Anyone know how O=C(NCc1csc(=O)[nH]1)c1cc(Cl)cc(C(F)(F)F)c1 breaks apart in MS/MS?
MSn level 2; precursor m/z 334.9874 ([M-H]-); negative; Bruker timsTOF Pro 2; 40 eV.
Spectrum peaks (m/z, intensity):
strong (>30%): 99.986 178.986 221.994
medium (5-30%): 198.015 220.999 229.015 233.992 238.955
weak (<5%): 229.999 248.971 275.018
Ion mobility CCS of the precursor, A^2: 169.3
